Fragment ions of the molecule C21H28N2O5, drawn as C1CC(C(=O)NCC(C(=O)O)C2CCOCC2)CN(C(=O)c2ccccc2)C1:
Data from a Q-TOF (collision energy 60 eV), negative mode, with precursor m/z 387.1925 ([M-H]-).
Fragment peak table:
abundant at m/z 188.108.
less abundant at m/z 77.040, 98.060, 120.046, 143.072, 146.061, 201.104.
low abundance at m/z 80.051, 102.034, 170.096, 172.096, 231.112.
